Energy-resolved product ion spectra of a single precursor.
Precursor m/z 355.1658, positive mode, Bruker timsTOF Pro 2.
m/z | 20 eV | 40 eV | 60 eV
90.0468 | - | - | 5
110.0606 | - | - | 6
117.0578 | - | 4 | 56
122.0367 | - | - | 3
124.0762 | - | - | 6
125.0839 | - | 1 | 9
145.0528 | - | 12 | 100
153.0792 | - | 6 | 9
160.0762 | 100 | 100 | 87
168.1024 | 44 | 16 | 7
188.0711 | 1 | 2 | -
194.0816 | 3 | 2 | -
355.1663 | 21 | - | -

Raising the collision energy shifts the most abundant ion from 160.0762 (C10H10NO+) to 145.0528 (C9H7NO+).
adduct	[M+H]+
fragments	168.1024 C9H14NO2+, 160.0762 C10H10NO+, 145.0528 C9H7NO+, 117.0578 C8H7N+
formula	C20H22N2O4
smiles	COc1cc(OC)cc(N(C)C(=O)Cc2c[nH]c3ccc(OC)cc23)c1
name	N-(3,5-dimethoxyphenyl)-2-(5-methoxy-1H-indol-3-yl)-N-methylacetamide
